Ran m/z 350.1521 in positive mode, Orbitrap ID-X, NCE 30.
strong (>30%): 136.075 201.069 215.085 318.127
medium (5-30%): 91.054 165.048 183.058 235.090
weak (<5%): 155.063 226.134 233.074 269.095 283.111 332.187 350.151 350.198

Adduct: [M+H]+
Precursor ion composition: C17H24N3O3S+
Which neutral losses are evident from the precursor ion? CH4O (methanol) to 318.127
Candidate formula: C17H23N3O3S
Resolved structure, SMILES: COC(=O)c1nc(NC(=O)CCCn2cccc2)sc1CC(C)C
